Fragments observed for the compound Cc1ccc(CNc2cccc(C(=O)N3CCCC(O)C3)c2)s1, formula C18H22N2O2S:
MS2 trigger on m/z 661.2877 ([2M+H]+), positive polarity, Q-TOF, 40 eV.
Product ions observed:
{"peak_list": [[331.147, 100.0], [230.064, 26.0], [233.129, 8.6]]}
